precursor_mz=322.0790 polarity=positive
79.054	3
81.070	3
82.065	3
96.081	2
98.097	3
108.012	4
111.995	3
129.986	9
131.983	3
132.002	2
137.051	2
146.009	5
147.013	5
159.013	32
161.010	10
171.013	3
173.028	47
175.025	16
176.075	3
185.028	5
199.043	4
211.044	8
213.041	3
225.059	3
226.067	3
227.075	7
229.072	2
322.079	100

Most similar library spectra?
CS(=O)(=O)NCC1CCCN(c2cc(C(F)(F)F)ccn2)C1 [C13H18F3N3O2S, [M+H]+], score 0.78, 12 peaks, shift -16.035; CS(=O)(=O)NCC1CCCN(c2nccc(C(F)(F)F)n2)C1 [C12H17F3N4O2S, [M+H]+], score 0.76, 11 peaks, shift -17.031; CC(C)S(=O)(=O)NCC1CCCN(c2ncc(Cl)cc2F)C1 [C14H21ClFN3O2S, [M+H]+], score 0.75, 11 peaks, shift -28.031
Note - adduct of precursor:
[M+H]+
Computed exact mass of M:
321.0714
Candidate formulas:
C12H17ClFN3O2S (+1.0 ppm), C7H18Cl2FN7S (+3.7 ppm), C17H17Cl2NO (+9.4 ppm); 73 CHNOPSFCl formulas within 10 ppm
Provide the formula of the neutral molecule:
C12H17ClFN3O2S
Which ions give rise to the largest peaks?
227.075 C11H13ClFN2+, 211.044 C10H9ClFN2+, 199.043 C9H9ClFN2+, 185.028 C8H7ClFN2+, 173.028 C7H7ClFN2+, 159.013 C6H5ClFN2+, 147.013 C5H5ClFN2+, 129.986 C5H2ClFN+
What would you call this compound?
N-{[1-(5-chloro-3-fluoropyridin-2-yl)piperidin-3-yl]methyl}methanesulfonamide
Which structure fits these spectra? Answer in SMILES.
CS(=O)(=O)NCC1CCCN(c2ncc(Cl)cc2F)C1
Which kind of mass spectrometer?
Bruker timsTOF Pro 2
CE:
stepped 20/40/60 eV
Collision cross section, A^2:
164.7
